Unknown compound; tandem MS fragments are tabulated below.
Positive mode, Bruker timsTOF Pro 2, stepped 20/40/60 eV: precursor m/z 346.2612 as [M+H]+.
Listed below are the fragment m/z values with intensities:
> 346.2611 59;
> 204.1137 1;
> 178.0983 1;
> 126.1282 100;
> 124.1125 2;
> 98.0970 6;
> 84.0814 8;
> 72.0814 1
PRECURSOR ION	C19H32N5O+
FORMULA	C19H31N5O
SMILES	CCCN1CCC(N2CCN(c3cccc(C(=O)NC)n3)CC2)CC1
